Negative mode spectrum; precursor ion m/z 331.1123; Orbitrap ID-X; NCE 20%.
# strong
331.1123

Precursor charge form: [M-H]-. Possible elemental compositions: C17H20N2O3S (+0.3 ppm), C15H22F2N2S2 (+1.0 ppm), C12H20F4N2O2S (+4.3 ppm), C14H27ClF2S2 (-4.5 ppm); 38 CHNOPSFCl formulas within 5 ppm. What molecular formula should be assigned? C17H20N2O3S. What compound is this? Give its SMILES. CCCCC(=O)Nc1nc(-c2ccccc2)c(C(=O)OCC)s1.
